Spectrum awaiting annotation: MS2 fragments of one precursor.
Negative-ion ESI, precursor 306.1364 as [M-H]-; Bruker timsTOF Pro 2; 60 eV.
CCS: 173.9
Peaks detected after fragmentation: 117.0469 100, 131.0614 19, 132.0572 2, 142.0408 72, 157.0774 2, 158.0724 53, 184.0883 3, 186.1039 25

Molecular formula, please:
C17H17N5O
Translate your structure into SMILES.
O=C(Nc1ccncc1)N1CCCC1c1nc2ccccc2[nH]1
